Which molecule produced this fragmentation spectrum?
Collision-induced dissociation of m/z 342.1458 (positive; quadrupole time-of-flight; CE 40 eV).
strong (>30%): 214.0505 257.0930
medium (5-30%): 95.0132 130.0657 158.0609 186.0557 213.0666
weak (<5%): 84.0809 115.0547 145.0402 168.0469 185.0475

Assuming [M+H]+, subtracting the adduct gives 342.1458 - 1.0073 = 341.1385 Da for the neutral.
55 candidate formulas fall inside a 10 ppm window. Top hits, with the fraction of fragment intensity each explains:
C9H21FN7O4P +2.5 ppm, 92%
C18H19N3O4 +2.8 ppm, 99%
C10H23N5O6S +4.7 ppm, 85%
Fragment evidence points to C18H19N3O4; deviation +2.8 ppm, 11 rings plus double bonds.
Given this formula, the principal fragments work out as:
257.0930 C14H13N2O3+, loss of C4H7NO
214.0505 C12H8NO3+, loss of C6H12N2O
213.0666 C12H9N2O2+, loss of C6H11NO2
186.0557 C11H8NO2+, loss of C7H12N2O2
158.0609 C10H8NO+, loss of C8H12N2O3
130.0657 C9H8N+, loss of C9H12N2O4
95.0132 C5H3O2+, loss of C13H17N3O2
Substructure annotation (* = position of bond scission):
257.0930 *CCN(*)C(=O)c1cccc(NC(=O)c2ccco2)c1
214.0505 *C(=O)c1cccc(NC(=O)c2ccco2)c1
186.0557 *c1cccc(NC(=O)c2ccco2)c1
95.0132 *C(=O)c1ccco1
Identified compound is N-[3-(2,2-dimethyl-3-oxopiperazine-1-carbonyl)phenyl]furan-2-carboxamide; C18H19N3O4; CC1(C)C(=O)NCCN1C(=O)c1cccc(NC(=O)c2ccco2)c1
